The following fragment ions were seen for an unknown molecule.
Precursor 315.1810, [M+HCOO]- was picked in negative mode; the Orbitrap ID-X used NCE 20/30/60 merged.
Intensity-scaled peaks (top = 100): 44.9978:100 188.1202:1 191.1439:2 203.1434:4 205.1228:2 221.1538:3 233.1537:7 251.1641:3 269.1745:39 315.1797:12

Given [M+HCOO]-, one obtains M = 315.1810 - 44.9982 = 270.1828 Da.
Searched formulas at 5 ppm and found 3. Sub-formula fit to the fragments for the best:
C15H26O4 -1.2 ppm, 91%
C16H27FS +3.9 ppm, 74%
C8H23FN6O3 +4.6 ppm, 68%
Note: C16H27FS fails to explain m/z 251.1641, but C15H26O4 accounts for it as C15H23O3-.
C15H26O4 was retained as the molecular formula: -1.2 ppm, RDBE 3, best fragment agreement.
Going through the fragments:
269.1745 C15H25O4-, loss of formic acid from the adduct (CH2O2)
233.1537 C15H21O2-, loss of CH6O4
203.1434 C14H19O-, loss of C2H8O5
How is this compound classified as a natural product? Terpenoids / Sesquiterpenoids
The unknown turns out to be 12-Hydroxy-6-epi-albrassitriol; its formula is C15H26O4 and its SMILES is CC1(C)CCCC2(C)C1C(O)C=C(CO)C2(O)CO.
